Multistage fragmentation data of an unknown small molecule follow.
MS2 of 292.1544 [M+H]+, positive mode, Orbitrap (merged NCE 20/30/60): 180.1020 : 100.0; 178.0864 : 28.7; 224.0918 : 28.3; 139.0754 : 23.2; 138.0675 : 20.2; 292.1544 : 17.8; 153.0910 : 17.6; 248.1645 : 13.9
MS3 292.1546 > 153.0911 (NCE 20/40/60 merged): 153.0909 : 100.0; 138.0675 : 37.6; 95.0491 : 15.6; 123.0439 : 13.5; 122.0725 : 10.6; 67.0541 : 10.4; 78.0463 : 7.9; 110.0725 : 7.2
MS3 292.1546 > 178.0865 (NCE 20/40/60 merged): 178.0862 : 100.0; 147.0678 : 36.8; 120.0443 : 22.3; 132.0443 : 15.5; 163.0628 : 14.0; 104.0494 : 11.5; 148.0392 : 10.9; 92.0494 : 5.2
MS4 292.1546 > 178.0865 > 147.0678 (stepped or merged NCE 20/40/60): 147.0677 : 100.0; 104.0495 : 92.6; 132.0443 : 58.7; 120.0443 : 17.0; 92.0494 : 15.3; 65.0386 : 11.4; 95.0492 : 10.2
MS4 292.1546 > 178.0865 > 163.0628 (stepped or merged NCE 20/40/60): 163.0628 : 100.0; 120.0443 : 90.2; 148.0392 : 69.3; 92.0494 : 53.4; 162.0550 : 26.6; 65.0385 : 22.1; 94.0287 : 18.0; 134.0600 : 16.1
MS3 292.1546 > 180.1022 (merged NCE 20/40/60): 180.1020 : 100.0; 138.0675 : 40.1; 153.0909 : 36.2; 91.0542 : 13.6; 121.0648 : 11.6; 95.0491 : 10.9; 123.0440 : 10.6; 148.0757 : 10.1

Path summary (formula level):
C16H22NO4+ -(C7H9NO2)-> C9H13O2+
C16H22NO4+ -(C6H10O2)-> C10H12NO2+ -(CH3O)-> C9H9NO+
C16H22NO4+ -(C6H10O2)-> C10H12NO2+ -(CH3)-> C9H9NO2+
C16H22NO4+ -(C6H8O2)-> C10H14NO2+
1. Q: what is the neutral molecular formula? C16H21NO4
2. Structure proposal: COc1cc(OC)cc(C(C(=O)O)N2CC=C(C)CC2)c1
